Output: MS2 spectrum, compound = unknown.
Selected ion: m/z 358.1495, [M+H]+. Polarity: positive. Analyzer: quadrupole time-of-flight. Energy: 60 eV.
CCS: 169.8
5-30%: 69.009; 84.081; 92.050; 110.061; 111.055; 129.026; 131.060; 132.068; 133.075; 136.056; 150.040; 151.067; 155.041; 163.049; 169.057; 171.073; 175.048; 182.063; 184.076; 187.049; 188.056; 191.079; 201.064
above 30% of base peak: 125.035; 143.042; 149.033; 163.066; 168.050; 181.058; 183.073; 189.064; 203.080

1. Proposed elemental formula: C15H18F3N5O2
2. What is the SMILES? Cc1conc1NC(=O)N(C)CC1CCc2nc(C(F)(F)F)cn2C1
